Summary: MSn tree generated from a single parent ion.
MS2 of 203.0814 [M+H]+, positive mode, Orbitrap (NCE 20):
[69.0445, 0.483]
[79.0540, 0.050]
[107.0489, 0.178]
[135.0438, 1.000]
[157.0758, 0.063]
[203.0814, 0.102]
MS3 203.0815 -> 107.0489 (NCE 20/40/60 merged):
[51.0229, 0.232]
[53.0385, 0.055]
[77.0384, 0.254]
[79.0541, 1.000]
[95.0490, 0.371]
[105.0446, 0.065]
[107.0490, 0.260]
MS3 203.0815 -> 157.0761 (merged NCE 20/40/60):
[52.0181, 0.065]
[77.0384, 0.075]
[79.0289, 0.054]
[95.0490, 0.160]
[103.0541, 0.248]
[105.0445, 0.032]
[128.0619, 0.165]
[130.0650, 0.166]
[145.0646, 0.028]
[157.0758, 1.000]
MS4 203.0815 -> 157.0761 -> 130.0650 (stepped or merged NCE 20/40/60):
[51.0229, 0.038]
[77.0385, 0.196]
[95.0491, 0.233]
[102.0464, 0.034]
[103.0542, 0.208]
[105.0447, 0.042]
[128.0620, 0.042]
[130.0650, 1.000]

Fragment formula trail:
C11H11N2O2+ -(C4H4N2O)-> C7H7O+
C11H11N2O2+ -(CH2O2)-> C10H9N2+ -(CHN)-> C9H8N+
- Provide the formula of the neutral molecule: C11H10N2O2
- Can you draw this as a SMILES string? O=C(O)C(c1ccccc1)n1cccn1
